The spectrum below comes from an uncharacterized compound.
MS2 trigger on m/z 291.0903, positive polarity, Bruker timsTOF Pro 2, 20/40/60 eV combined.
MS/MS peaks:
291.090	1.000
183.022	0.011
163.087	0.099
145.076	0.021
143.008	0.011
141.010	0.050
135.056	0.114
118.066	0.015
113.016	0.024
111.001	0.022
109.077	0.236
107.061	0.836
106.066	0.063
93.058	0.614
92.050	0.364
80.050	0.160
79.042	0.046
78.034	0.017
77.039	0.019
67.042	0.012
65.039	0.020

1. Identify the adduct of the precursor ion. [M+H]+
2. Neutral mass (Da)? 290.0822
3. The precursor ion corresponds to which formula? C15H16ClN2O2+
4. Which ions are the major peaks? 107.061 C6H7N2+, 93.058 C6H7N+, 92.050 C6H6N+
5. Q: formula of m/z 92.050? C6H6N+
6. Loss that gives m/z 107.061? C9H9ClO2
7. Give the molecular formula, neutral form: C15H15ClN2O2
8. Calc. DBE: 9
9. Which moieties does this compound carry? amide, benzene ring, pyridine, aryl chloride
10. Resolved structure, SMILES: O=C(CCOc1ccccc1Cl)NCc1cccnc1
